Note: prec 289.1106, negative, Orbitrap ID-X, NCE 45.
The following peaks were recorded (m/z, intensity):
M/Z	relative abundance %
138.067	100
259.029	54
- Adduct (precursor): [M-H]-
- Which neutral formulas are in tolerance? C14H15FN4O2 (-0.1 ppm), C10H20F2O7 (+0.6 ppm), C6H17ClF2N8O (-1.1 ppm); 15 CHNOPSFCl formulas within 5 ppm
- Molecular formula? C14H15FN4O2
- Ring/double-bond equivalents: 9
